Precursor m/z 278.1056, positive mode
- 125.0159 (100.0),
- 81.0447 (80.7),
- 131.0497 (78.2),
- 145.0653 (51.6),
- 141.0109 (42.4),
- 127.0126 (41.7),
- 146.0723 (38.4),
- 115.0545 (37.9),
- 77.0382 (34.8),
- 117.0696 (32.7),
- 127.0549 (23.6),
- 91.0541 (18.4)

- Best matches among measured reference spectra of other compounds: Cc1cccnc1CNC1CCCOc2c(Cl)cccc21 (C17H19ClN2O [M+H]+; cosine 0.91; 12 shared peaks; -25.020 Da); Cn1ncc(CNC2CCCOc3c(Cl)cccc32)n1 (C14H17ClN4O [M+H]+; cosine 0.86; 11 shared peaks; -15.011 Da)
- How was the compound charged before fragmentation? [M+H]+
- Neutral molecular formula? C14H16ClN3O
- Best-matching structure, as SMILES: Clc1ccc2c(c1)OCCCC2NCc1ncc[nH]1
- MS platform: Bruker timsTOF Pro 2
- Which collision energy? 60 eV
- Collision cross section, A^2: 159.9
